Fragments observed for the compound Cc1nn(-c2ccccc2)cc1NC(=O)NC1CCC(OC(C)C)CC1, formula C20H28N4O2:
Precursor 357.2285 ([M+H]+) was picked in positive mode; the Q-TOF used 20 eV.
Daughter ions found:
98.097, int 8 C6H12N+
158.155, int 3 C9H20NO+
174.103, int 10 C10H12N3+
200.083, int 24 C11H10N3O+
217.109, int 18 C11H13N4O+
297.172, int 100 C17H21N4O+
315.183, int 4 C17H23N4O2+
357.230, int 49 C20H29N4O2+
